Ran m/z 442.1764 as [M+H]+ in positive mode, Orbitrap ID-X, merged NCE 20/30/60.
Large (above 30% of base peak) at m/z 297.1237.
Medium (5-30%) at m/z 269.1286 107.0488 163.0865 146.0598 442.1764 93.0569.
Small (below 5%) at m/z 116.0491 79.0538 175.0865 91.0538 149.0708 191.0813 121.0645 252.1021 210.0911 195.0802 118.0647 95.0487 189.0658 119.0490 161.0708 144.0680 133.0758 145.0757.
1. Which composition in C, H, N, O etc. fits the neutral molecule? C26H23N3O4
2. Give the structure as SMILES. COc1ccc(C=NNC(=O)COc2ccccc2)cc1COc1cccc2cccnc12
